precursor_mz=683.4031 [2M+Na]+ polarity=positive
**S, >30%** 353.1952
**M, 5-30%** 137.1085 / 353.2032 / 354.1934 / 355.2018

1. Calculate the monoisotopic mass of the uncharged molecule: 330.2056
2. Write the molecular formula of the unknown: C18H26N4O2
3. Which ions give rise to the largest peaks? 353.1952 C18H26N4NaO2+; 137.1085 C8H13N2+
4. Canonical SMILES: CCn1nc(C)c(CNC(=O)NCCc2ccccc2OC)c1C
5. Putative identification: 3-[(1-ethyl-3,5-dimethyl-1H-pyrazol-4-yl)methyl]-1-[2-(2-methoxyphenyl)ethyl]urea
6. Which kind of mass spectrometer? Bruker timsTOF Pro 2
7. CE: 60 eV
8. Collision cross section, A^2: 257.4
